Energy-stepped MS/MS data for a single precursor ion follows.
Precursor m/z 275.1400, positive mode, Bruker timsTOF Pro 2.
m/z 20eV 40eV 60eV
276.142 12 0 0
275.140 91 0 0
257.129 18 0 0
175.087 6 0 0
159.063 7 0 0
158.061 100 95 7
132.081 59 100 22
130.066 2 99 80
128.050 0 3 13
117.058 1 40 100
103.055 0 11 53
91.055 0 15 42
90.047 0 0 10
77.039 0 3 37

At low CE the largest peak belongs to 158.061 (C10H8NO+); by high CE, 117.058 (C8H7N+) is largest.
- Determine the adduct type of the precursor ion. [M+H]+
- Deduce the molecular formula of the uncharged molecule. C15H18N2O3
- Translate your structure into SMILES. Cn1ccc2c(C(=O)NC3CC(O)C(O)C3)cccc21
- Proposed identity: N-[(1R,3R,4S)-3,4-dihydroxycyclopentyl]-1-methyl-1H-indole-4-carboxamide
